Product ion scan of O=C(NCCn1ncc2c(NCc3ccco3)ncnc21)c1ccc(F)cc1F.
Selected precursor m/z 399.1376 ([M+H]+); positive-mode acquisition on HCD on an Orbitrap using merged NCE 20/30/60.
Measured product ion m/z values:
mz,intensity,formula
53.038,15,C4H5+
81.033,100,C5H5O+
141.014,12,C7H3F2O+
148.062,5,C6H6N5+
184.057,11,C9H8F2NO+
216.088,19,C10H10N5O+
331.112,7,C15H13F2N6O+
399.138,21,C19H17F2N6O2+
